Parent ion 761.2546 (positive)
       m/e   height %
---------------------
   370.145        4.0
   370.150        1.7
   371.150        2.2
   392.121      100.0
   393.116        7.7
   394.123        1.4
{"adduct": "[2M+Na]+", "formula": "C19H19N3O5", "fragments": "392.121 C19H19N3NaO5+", "instrument": "Bruker timsTOF Pro 2", "collision_energy": "20 eV", "ccs": "276.4"}
